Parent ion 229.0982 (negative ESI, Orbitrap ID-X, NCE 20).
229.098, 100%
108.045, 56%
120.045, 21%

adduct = [M-H]-
formula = C13H14N2O2
fragments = 120.045 C7H6NO-, 108.045 C6H6NO-
class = Diphenylmethanes
smiles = Nc1ccc(O)c(Cc2cc(N)ccc2O)c1
name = 2,2'-Methylenebis(4-aminophenol)
